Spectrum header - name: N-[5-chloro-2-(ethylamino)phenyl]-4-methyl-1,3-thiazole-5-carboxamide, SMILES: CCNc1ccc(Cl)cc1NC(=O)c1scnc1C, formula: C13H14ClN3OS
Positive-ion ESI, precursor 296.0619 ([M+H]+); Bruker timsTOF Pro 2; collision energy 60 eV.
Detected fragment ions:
153.0230=3.4 126.0013=100.0 117.0448=2.1 98.0063=80.4 70.9957=34.7
CCS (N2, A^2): 166.1
